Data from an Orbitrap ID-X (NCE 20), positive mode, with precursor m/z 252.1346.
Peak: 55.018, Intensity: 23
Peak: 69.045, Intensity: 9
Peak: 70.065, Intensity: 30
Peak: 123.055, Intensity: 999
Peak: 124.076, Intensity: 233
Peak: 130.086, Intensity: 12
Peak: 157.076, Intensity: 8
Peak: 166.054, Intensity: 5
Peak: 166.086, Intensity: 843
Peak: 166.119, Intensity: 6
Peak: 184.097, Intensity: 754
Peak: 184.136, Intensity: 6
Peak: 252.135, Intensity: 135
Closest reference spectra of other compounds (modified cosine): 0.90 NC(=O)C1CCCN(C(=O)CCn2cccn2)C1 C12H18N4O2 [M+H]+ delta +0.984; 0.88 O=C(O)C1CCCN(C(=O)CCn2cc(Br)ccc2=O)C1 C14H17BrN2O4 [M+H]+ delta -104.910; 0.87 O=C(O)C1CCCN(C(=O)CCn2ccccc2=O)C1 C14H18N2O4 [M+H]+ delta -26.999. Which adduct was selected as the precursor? [M+H]+. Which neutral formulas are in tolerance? C12H17N3O3 (+1.3 ppm), C9H18FN3O4 (-3.2 ppm), C7H18ClN7O (+4.7 ppm); 4 CHNOPSFCl formulas within 5 ppm. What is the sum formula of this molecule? C12H17N3O3. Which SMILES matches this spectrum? C1CCC(CC(=O)O)N1C(=O)CCn1cccn1.
